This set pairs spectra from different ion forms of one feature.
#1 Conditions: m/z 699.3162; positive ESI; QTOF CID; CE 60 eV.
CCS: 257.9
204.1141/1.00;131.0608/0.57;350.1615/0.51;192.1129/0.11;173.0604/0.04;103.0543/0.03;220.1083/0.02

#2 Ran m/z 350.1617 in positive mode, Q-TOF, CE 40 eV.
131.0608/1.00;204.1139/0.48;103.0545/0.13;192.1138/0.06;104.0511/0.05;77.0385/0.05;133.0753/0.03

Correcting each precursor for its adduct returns 349.1545 from 699.3162 as [2M+H]+; 349.1544 from 350.1617 as [M+H]+.
Composition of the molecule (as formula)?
C19H19N5O2
Top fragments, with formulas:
from the [2M+H]+ precursor, 350.1615 C19H20N5O2+; 204.1141 C11H14N3O+; 192.1129 C10H14N3O+; 131.0608 C8H7N2+
Which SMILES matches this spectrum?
O=C(Cn1ncc2ccccc21)Nc1cccc(N2CCCNC2=O)c1
Title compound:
2-(1H-indazol-1-yl)-N-[3-(2-oxo-1,3-diazinan-1-yl)phenyl]acetamide
